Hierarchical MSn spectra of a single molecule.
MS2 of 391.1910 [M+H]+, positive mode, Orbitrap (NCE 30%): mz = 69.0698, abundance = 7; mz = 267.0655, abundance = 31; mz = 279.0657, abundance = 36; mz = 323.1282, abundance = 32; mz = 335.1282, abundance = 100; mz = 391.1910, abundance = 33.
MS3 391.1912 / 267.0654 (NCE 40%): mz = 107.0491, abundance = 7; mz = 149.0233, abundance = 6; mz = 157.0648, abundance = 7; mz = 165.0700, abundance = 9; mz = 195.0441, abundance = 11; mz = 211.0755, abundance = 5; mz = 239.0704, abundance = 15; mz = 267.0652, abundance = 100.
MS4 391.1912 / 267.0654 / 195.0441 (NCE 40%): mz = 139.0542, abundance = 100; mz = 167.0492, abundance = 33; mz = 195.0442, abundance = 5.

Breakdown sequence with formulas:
C25H27O4+, minus C9H16 gives C16H11O4+, minus C3H4O2 gives C13H7O2+
- Anyone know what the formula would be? C25H26O4
- NP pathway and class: Shikimates and Phenylpropanoids / Isoflavonoids
- Identified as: Erysubin f
- Connectivity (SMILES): CC(C)=CCc1cc(-c2coc3c(CC=C(C)C)c(O)ccc3c2=O)ccc1O
- Usual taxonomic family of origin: Fabaceae
